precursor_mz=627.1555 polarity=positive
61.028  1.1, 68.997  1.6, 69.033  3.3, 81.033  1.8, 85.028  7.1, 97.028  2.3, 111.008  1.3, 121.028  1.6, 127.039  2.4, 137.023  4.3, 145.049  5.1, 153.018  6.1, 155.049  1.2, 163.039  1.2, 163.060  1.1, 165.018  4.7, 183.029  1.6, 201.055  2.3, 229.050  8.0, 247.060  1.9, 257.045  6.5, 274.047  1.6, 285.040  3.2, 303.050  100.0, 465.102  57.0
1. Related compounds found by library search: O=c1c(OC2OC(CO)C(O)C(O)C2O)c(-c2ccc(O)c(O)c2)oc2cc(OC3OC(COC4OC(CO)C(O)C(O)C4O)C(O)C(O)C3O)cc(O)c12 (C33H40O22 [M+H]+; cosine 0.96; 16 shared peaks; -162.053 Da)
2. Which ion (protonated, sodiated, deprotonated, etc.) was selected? [M+H]+
3. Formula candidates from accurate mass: C27H30O17 (-0.1 ppm), C33H19F5N6O2 (-1.2 ppm), C17H27F4N8O11P (+1.5 ppm), C31H29F2N2O6PS (+4.8 ppm); 557 CHNOPSFCl formulas within 5 ppm
4. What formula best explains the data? C27H30O17
5. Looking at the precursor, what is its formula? C27H31O17+
6. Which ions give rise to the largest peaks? 465.102 C21H21O12+, 303.050 C15H11O7+, 257.045 C14H9O5+, 153.018 C7H5O4+, 85.028 C4H5O2+
7. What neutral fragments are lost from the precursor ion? C6H10O5 (an anhydrohexose) to 465.102
8. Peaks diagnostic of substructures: 153.018 = flavonoid A-ring RDA ion (1,3A+)
9. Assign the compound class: Phenylpropanoids and polyketides > Flavonoids > Flavonoid glycosides
10. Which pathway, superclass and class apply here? Shikimates and Phenylpropanoids; Flavonoids; Flavonols
11. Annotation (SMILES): O=c1c(OC2OC(CO)C(O)C(O)C2O)c(-c2ccc(OC3OC(CO)C(O)C(O)C3O)c(O)c2)oc2cc(O)cc(O)c12
12. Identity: Quercetin 3,4'-diglucoside
13. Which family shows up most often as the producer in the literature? Amaryllidaceae
14. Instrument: Orbitrap ID-X, MSn scans merged into one pseudo-MS2
15. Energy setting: stepped or merged NCE 15/20/40/60
